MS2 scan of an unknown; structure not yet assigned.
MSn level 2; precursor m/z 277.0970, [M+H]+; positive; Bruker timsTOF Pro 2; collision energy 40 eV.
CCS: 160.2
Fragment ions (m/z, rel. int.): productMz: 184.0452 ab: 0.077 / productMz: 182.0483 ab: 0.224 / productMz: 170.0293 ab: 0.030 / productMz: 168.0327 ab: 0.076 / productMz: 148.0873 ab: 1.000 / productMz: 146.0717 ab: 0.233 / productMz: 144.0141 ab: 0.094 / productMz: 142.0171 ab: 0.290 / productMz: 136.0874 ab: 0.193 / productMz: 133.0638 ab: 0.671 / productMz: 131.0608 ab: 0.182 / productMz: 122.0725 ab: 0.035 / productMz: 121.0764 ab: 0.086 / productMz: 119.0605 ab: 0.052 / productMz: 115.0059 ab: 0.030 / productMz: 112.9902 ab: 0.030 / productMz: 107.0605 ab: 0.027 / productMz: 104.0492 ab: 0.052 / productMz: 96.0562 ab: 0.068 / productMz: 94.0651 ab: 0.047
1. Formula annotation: C12H13ClN6
2. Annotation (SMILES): Nc1ccc(C2CCCN2c2ncc(Cl)cn2)nn1
